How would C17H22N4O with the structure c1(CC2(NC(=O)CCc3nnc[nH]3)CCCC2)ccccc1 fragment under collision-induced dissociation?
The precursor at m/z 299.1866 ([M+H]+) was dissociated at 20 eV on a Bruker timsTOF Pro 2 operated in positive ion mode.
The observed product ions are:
tall [over 30%]: 124.051 [C5H6N3O+] 141.078 [C5H9N4O+]. medium [5 to 30%]: 91.054 [C7H7+] 159.117 [C12H15+] 299.187 [C17H23N4O+]. short [up to 5%]: 81.070 [C6H9+] 96.056 [C4H6N3+].
Collision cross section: 174.3
